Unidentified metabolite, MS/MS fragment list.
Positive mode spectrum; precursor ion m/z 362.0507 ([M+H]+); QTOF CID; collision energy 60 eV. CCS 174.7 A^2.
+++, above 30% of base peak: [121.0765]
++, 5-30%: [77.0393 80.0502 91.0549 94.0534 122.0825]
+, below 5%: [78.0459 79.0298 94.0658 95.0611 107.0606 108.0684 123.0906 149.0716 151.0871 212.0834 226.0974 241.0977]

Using [M+H]+, the arithmetic 362.0507 - 1.0073 gives 361.0434 Da for M.
Elemental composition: C16H16BrN3O2, +2.3 ppm, RDBE 10.
So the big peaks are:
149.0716 C8H9N2O+, loss of C8H8BrNO
121.0765 C7H9N2+, loss of C9H8BrNO2
94.0534 C5H6N2+, loss of C11H11BrNO2
91.0549 C7H7+, loss of C9H10BrN3O2
77.0393 C6H5+, loss of C10H12BrN3O2; phenyl
What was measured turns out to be CCc1nnc(C)cc1C(=O)N1CCOc2c(Br)cccc21, i.e. C16H16BrN3O2.
